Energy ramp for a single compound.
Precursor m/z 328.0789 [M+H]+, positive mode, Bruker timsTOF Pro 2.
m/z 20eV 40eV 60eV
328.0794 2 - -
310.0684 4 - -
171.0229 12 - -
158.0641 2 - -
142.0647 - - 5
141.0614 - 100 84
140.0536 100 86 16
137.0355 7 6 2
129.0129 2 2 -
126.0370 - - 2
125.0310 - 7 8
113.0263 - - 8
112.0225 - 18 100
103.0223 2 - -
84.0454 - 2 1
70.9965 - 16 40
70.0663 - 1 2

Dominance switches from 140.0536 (C7H10NS+) to 112.0225 (C5H6NS+) across the collision energy range.
FRAGMENTS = 171.0229 C6H7N2O2S+; 141.0614 C7H11NS+; 140.0536 C7H10NS+; 112.0225 C5H6NS+; 70.9965 C3H3S+
FORMULA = C13H17N3O3S2
SMILES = CCCc1nc(CS(=O)CC(=O)Nc2cc(C)on2)cs1
